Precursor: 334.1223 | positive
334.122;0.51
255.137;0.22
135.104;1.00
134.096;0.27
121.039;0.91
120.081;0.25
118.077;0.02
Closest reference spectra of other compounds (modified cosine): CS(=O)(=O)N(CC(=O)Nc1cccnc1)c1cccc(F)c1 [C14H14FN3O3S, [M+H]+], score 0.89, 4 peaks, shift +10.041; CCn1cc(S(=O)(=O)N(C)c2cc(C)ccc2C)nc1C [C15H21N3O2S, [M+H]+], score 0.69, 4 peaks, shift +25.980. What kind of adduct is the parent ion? [M+H]+. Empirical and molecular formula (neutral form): C16H19N3O3S. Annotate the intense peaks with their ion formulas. 135.104 C9H13N+, 134.096 C9H12N+, 121.039 C6H5N2O+. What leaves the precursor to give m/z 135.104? C7H7N2O3S. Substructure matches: amide, aniline nitrogen, sulfonamide, benzene ring, pyridine. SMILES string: O=S(C)(=O)N(CC(=O)Nc1cccnc1)c1cc(C)ccc1C. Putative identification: 2-[2,5-dimethyl(methylsulfonyl)anilino]-N-(3-pyridinyl)acetamide. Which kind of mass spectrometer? Orbitrap ID-X. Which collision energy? stepped or merged NCE 20/30/60.
